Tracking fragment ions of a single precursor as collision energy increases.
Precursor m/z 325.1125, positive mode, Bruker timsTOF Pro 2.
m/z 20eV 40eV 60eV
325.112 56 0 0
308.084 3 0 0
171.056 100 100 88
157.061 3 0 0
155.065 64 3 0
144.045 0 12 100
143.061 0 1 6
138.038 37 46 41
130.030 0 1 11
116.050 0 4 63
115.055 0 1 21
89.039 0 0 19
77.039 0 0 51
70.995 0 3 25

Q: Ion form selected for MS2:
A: [M+H]+
Q: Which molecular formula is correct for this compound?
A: C17H16N4OS
Q: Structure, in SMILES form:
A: O=C(NCc1csc(C2CC2)n1)c1c[nH]nc1-c1ccccc1
